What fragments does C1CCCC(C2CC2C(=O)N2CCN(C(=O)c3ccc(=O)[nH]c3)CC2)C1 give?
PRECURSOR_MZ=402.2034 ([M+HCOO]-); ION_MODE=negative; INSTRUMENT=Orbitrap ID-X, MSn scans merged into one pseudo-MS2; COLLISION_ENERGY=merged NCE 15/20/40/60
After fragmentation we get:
DOMINANT: 356.198 [C20H26N3O3-]
INTERMEDIATE: 41.998 [CNO-]; 93.022 [C5H3NO-]; 94.030 [C5H4NO-]; 121.017 [C6H3NO2-]; 163.051 [C8H7N2O2-]; 177.067 [C9H9N2O2-]; 204.078 [C10H10N3O2-]; 206.093 [C10H12N3O2-]
MINOR: 120.045 [C7H6NO-]; 149.035 [C7H5N2O2-]
